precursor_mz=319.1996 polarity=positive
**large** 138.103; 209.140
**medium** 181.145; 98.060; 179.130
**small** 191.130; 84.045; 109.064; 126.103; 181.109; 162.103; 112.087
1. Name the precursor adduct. [M+H]+
2. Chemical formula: C14H22N8O
3. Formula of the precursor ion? C14H23N8O+
4. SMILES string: c1(CCC)n[nH]c(C2CN(Cc3nnnn3C3CC3)CCO2)n1
5. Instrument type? Bruker timsTOF Pro 2
6. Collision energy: 40 eV
7. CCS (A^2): 174.9
